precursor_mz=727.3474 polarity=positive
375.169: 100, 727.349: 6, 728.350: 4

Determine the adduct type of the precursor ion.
[2M+Na]+
Elemental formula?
C21H24N2O3
Instrument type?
Bruker timsTOF Pro 2
CE:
20 eV
CCS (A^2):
280.3
